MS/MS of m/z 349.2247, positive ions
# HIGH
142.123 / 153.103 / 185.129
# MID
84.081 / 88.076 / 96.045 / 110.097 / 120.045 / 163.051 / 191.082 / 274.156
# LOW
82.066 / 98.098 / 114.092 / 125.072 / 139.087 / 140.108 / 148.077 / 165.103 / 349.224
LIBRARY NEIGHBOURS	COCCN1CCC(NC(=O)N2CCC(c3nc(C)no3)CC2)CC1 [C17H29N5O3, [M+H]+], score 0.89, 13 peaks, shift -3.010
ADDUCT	[M+H]+
NEUTRAL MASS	348.2161
CANDIDATE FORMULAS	C16H25FN8 (-3.4 ppm), C18H28N4O3 (+3.7 ppm), C12H29N8O2P (+6.6 ppm); 20 CHNOPSFCl formulas within 10 ppm
FORMULA	C18H28N4O3
FRAGMENTS	185.129 C9H17N2O2+, 153.103 C8H13N2O+, 142.123 C8H16NO+
SMILES	O(C)CCN1CCC(NC(=O)N2CCC(Oc3cccnc3)C2)CC1
INSTRUMENT	Bruker timsTOF Pro 2
COLLISION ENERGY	40 eV
CCS	182.7
